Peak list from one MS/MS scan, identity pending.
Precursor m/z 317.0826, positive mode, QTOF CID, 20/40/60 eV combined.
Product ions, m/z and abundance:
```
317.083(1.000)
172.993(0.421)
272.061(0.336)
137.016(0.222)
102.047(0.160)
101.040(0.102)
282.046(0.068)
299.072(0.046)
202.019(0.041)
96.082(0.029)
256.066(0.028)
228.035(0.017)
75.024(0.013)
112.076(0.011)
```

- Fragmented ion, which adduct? [M+H]+
- What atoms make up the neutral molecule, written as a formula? C14H18Cl2N2O2
- Deduced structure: NC(=O)C1(O)CCCN(CCc2cccc(Cl)c2Cl)C1
- Identify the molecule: 1-[2-(2,3-dichlorophenyl)ethyl]-3-hydroxypiperidine-3-carboxamide
